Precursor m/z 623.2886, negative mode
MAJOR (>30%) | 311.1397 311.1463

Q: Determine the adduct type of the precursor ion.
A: [2M-H]-
Q: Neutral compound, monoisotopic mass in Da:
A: 312.1474
Q: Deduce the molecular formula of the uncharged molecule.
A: C18H20N2O3
Q: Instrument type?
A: Bruker timsTOF Pro 2
Q: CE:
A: 20 eV
Q: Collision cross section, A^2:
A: 245.3
